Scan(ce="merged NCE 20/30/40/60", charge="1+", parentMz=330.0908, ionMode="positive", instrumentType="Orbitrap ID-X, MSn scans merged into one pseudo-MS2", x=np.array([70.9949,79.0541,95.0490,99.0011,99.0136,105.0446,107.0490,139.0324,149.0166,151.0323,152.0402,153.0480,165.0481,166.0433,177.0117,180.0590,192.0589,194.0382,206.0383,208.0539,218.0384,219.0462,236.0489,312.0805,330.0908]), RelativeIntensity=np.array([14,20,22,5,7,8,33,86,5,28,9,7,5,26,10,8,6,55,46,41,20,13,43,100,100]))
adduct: [M+H]+
formula: C16H15N3O3S
smiles: Cc1nc2scc(C)n2c(=O)c1NC(=O)COc1ccccc1
